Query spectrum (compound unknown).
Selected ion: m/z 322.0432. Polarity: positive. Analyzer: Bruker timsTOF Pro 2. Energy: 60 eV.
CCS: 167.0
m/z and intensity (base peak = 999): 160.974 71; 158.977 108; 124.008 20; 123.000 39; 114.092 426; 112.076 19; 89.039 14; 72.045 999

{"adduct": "[M+H]+", "neutral_mass": "321.0357", "precursor_ion": "C13H18Cl2NO2S+", "fragments": "158.977 C7H5Cl2+, 114.092 C6H12NO+, 72.045 C3H6NO+", "formula": "C13H17Cl2NO2S", "rdbe": "5", "groups": "amide, benzene ring, aryl chloride", "smiles": "CN(C)C(=O)CCCS(=O)Cc1cc(Cl)ccc1Cl", "name": "4-[(2,5-dichlorophenyl)methanesulfinyl]-N,N-dimethylbutanamide"}
